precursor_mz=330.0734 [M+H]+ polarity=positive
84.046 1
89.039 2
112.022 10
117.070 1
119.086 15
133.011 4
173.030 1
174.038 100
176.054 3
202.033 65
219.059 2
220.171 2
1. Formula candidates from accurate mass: C16H15N3OS2 (+1.4 ppm), C11H21FNO3PS2 (-7.1 ppm), C7H16Cl2F3N5O2 (+8.5 ppm); 80 CHNOPSFCl formulas within 10 ppm
2. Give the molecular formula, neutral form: C16H15N3OS2
3. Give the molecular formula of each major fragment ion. 202.033 C11H8NOS+; 176.054 C10H10NS+; 174.038 C10H8NS+; 112.022 C5H6NS+
4. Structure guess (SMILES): O=C(NC(C)c1nccs1)c1cccc(-c2csc(C)n2)c1
5. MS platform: Bruker timsTOF Pro 2
6. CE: 40 eV
7. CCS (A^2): 181.1
